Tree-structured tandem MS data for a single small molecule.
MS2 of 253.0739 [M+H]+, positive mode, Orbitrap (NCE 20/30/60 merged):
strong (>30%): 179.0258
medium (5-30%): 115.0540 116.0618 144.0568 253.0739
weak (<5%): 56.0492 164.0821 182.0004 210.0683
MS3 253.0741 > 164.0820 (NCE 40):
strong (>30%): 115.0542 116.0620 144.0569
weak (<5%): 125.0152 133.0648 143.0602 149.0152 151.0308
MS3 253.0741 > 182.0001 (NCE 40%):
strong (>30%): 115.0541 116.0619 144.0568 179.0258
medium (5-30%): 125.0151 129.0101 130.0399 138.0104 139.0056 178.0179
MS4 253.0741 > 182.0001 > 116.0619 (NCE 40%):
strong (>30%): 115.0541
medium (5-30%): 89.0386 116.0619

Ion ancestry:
C12H14ClN2O2+ -(C4H9N)-> C8H5ClNO2+
Question: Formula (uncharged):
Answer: C12H13ClN2O2
Question: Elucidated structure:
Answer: CN1C(=O)NC2CC1(C)Oc1ccc(Cl)cc12
